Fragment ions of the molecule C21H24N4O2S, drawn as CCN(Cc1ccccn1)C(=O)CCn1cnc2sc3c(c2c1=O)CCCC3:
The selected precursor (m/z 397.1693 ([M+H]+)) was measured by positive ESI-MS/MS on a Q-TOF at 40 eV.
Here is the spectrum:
30-100%	137.1078, 191.1188, 207.0593
5-30%	149.1081, 261.0703
0-5%	92.0497
Ion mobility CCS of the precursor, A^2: 189.9
